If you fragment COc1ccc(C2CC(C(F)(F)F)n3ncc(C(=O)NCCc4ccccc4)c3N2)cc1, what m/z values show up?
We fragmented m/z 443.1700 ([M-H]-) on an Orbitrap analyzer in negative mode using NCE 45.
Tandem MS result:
strong (>30%): 243.0878 [C12H11N4O2-] 319.1003 347.1503 [C20H19N4O2-]
medium (5-30%): 135.0305 [C5H3N4O-] 200.0822 [C11H10N3O-] 241.0656 256.0886 [C14H11FN3O-] 284.0706 331.1193 [C19H15N4O2-] 332.1273 339.1066 423.1634 [C23H21F2N4O2-]
weak (<5%): 185.0589 [C10H8F3-] 299.0952 [C15H12FN4O2-] 347.1028 388.1320 [C22H17FN4O2-] 443.1703 [C23H22F3N4O2-]
